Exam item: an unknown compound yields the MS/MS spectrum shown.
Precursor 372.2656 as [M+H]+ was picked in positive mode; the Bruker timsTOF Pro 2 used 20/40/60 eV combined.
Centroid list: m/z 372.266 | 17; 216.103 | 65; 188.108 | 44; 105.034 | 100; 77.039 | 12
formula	C22H33N3O2
smiles	CN(C)CCC1CCN(C(=O)C2CCCCN2C(=O)c2ccccc2)CC1
